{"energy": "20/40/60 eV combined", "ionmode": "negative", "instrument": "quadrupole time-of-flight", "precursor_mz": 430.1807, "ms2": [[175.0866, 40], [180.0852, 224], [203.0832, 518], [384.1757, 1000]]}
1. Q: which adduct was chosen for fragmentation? [M+HCOO]-
2. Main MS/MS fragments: 384.1757 C21H26N3O2S-, 203.0832 C11H11N2O2-, 180.0852 C10H14NS-, 175.0866 C10H11N2O-
3. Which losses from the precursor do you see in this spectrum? CH2O2 (formic acid from the adduct) to 384.1757
4. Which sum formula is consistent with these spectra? C21H27N3O2S
5. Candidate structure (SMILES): CCNC(=O)c1cccc(CNC(=O)c2ccc(CN3CCCCC3)s2)c1
